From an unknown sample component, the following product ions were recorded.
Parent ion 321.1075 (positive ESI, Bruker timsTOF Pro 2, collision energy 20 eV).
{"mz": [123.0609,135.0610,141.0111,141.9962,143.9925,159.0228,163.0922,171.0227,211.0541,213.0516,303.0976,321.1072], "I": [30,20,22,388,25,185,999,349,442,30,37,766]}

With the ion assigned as [M+H]+, the free molecule has mass 321.1075 - 1.0073 = 320.1002.
71 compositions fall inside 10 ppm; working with C16H17FN2O2S (+2.3 ppm; RDBE 9).
Assigned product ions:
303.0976 C16H16FN2OS+, loss of water (H2O)
211.0541 C9H11N2O2S+, loss of C7H7F
163.0922 C11H12F+, loss of C5H6N2O2S
141.9962 C5H4NO2S+, loss of C11H14FN
123.0609 C8H8F+, loss of C8H10N2O2S
Each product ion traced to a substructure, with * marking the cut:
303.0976 *Cc1nc(C(=O)N2CCCC2c2ccc(F)cc2C)cs1
211.0541 *C1CCCN1C(=O)c1csc(CO)n1
163.0922 *CCCC(*)c1ccc(F)cc1C
141.9962 *C(=O)c1csc(CO)n1
Taken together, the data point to Cc1cc(F)ccc1C1CCCN1C(=O)c1csc(CO)n1 (C16H17FN2O2S).
